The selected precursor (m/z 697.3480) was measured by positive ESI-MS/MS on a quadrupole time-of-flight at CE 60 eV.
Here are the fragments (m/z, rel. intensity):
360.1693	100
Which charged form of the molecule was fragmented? [2M+Na]+. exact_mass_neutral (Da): 337.1790. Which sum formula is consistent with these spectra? C20H23N3O2. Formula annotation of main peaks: 360.1693 C20H23N3NaO2+.
